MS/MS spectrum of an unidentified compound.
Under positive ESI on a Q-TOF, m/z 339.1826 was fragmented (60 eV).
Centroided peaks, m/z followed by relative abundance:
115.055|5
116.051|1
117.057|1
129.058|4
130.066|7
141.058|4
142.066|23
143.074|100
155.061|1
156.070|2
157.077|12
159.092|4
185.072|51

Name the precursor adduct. [M+H]+
Identify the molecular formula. C19H22N4O2
Q: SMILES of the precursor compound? CCc1noc(CC)c1CNC(=O)NCc1ccc2ncccc2c1
